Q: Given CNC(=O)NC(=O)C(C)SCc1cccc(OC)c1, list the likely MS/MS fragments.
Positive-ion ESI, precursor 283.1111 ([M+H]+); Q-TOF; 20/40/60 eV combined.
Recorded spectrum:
77.039 6 C6H5+
78.047 5 C6H6+
91.055 23 C7H7+
106.042 3 C7H6O+
121.066 100 C8H9O+
147.081 5
181.069 6 C10H13OS+
209.064 3 C11H13O2S+
CCS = 155.5
